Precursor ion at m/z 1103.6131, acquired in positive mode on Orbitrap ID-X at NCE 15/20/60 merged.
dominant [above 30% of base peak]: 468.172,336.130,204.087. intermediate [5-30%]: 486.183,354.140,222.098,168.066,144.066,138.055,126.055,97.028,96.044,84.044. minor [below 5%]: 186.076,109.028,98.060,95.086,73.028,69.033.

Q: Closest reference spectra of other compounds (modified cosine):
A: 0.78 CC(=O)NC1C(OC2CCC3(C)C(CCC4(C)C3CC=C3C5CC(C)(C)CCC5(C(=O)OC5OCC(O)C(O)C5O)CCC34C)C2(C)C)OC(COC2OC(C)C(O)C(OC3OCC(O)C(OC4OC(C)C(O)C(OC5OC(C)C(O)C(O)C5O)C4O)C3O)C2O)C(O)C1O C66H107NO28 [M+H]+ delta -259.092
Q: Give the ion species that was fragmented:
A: [M+NH4]+
Q: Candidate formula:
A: C54H87NO21
Q: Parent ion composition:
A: C54H91N2O21+
Q: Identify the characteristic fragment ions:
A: 204.087 = HexNAc oxonium
Q: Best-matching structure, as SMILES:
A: CC(=O)NC1C(OC2CCC3(C)C(CCC4(C)C3CC=C3C5CC(C)(C)CCC5(C(=O)OC5OC(CO)C(O)C(O)C5O)CCC34C)C2(C)C)OC(COC2OCC(O)C(O)C2OC2OCC(O)C(O)C2O)C(O)C1O
